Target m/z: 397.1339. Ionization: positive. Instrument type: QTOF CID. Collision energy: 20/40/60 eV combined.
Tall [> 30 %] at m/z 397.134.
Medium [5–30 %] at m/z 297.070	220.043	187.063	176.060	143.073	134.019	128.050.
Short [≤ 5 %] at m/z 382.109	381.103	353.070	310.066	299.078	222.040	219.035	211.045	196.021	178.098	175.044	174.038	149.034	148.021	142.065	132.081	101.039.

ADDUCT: [M+H]+
CANDIDATE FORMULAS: C10H27ClFN6O3PS (-2.3 ppm), C20H20N4O3S (+2.6 ppm), C10H22ClN10O3P (-9.2 ppm), C21H23ClF2O3 (-9.5 ppm); 168 CHNOPSFCl formulas within 10 ppm
FORMULA: C20H20N4O3S
SMILES: CCc1n[nH]c(=O)c(-c2nc(-c3ccc(N4CCOC4=O)cc3)cs2)c1CC
NAME: 5,6-diethyl-4-{4-[4-(2-oxo-1,3-oxazolidin-3-yl)phenyl]-1,3-thiazol-2-yl}-2,3-dihydropyridazin-3-one
